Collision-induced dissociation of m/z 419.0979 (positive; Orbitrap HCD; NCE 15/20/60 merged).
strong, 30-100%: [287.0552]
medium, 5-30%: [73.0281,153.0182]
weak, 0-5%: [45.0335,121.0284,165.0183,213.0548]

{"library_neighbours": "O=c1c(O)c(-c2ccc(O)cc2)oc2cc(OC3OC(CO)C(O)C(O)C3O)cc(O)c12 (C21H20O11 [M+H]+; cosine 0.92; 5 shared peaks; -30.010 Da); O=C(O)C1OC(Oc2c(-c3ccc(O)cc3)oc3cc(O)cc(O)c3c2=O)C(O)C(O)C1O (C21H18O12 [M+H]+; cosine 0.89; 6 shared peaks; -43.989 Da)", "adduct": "[M+H]+", "formula": "C20H18O10", "rdbe": "12", "class": "Flavonoids / Flavonoid glycosides", "groups": "phenol, alcohol, glycoside, benzene ring", "smiles": "O=c1c(OC2OCC(O)C(O)C2O)c(-c2ccc(O)cc2)oc2cc(O)cc(O)c12", "reported_from": "Rosa gallica, Rosa chinensis"}
